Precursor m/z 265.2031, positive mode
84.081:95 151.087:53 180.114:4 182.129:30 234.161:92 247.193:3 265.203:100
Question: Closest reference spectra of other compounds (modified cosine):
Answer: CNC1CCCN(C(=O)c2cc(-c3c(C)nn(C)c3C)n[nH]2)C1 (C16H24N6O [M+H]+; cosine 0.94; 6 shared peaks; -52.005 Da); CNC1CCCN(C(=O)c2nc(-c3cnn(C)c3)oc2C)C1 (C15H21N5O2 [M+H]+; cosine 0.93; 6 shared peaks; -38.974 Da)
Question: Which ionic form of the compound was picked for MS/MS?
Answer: [M+H]+
Question: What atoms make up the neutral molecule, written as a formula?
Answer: C14H24N4O
Question: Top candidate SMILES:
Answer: CNC1CCCN(C(=O)c2cc(C(C)C)n(C)n2)C1
Question: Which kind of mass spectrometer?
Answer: Bruker timsTOF Pro 2
Question: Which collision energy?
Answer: 20 eV
Question: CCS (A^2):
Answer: 168.4
